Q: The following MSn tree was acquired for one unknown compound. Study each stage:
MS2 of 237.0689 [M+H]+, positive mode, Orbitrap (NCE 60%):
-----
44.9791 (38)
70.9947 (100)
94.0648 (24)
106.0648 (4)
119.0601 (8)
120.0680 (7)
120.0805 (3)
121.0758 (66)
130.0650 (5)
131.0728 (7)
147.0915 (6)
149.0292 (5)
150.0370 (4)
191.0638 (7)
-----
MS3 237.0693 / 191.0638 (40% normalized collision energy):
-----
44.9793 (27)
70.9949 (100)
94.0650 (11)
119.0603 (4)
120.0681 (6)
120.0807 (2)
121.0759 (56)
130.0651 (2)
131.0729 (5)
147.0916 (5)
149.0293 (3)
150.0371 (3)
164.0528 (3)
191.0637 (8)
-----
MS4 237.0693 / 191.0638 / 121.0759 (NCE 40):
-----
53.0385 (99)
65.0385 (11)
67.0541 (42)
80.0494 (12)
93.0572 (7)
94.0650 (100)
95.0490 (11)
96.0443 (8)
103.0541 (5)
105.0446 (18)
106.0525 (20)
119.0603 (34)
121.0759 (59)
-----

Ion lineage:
C11H13N2O2S+, minus CH2O2 gives C10H11N2S+
{"formula": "C11H12N2O2S", "smiles": "Cc1ccc(C)n1-c1nc(CC(=O)O)cs1", "name": "2-[2-(2,5-dimethyl-1H-pyrrol-1-yl)-1,3-thiazol-4-yl]acetic acid"}
